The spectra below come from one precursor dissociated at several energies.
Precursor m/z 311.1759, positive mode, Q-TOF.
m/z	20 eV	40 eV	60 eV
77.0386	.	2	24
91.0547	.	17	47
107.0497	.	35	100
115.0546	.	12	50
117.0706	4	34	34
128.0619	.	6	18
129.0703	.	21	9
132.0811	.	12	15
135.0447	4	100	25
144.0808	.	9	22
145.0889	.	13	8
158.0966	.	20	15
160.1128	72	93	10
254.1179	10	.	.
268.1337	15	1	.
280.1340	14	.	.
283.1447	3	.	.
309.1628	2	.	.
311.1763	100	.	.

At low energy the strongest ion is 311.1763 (C19H23N2O2+), but at high energy 107.0497 (C7H7O+) outgrows it.
adduct	[M+H]+
formula	C19H22N2O2
name	4-{[(1-methyl-2-phenylpyrrolidin-3-yl)amino]methyl}benzoic acid
smiles	CN1CCC(NCc2ccc(C(=O)O)cc2)C1c1ccccc1
